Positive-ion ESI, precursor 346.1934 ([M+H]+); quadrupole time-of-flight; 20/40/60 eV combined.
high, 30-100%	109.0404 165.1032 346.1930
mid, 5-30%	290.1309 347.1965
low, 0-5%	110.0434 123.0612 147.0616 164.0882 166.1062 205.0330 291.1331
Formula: C19H24FN3O2. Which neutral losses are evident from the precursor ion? C4H8 (butene) to 290.1309. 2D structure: Cc1c(C(=O)N2CC(O)CC2c2ccc(F)cc2)cnn1CC(C)C. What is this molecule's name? 5-(4-fluorophenyl)-1-[5-methyl-1-(2-methylpropyl)-1H-pyrazole-4-carbonyl]pyrrolidin-3-ol.
